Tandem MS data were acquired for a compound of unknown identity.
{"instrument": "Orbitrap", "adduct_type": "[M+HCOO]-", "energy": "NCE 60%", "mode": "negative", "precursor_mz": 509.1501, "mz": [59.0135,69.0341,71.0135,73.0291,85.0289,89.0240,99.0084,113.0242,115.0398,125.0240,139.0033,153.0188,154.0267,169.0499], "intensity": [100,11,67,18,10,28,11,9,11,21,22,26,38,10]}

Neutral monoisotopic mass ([M+HCOO]-): 509.1501 - 44.9982 = 464.1519 Da
The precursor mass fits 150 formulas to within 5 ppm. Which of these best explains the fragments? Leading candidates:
C25H30Cl2O4 -0.5 ppm, 100%
C16H20N10O7 +0.5 ppm, 100%
C32H20N2O2 -1.3 ppm, 100%
C19H28O13 -2.4 ppm, 100%
Result: C19H28O13 (-2.4 ppm, RDBE 6). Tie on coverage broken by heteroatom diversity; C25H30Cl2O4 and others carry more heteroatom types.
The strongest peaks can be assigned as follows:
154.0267 C7H6O4-, loss of C13H23O11
153.0188 C7H5O4-, loss of C13H24O11
89.0240 C3H5O3-, loss of C17H24O12
71.0135 C3H3O2-, loss of C17H26O13
59.0135 C2H3O2-, loss of C18H26O13; acetate or sugar cross-ring ion
For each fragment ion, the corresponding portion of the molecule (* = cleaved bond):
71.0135 *CC(*)(O)CO
With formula C19H28O13, the structure that explains the spectrum is COc1cc(OC2OC(COC3OCC(O)(CO)C3O)C(O)C(O)C2O)cc(OC)c1O.
